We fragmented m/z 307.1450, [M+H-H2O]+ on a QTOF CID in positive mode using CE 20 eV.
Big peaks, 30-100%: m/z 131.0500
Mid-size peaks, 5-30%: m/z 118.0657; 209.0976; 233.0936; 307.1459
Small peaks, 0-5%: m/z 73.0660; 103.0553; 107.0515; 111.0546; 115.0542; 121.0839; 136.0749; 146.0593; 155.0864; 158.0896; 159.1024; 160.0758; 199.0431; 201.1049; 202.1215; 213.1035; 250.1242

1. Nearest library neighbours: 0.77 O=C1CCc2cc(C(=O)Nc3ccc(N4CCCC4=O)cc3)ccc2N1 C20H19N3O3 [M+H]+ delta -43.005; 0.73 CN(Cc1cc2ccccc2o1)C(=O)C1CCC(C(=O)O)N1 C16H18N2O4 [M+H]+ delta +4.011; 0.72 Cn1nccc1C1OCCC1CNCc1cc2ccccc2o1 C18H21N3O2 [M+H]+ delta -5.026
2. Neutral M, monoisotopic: 324.1474
3. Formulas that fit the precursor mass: C11H22ClFN6O2 (+1.9 ppm), C19H20N2O3 (+2.8 ppm), C14H26F2N2S2 (-7.0 ppm), C14H18F2N6O (-8.4 ppm); 42 CHNOPSFCl formulas within 10 ppm
4. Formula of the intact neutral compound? C19H20N2O3
5. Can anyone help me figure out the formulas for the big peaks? 201.1049 C12H13N2O+, 146.0593 C9H8NO+, 131.0500 C9H7O+, 118.0657 C8H8N+
6. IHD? 11
7. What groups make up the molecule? alcohol, urea, benzene ring, furan
8. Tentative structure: CN(Cc1cc2ccccc2o1)C(=O)NCc1ccccc1CO
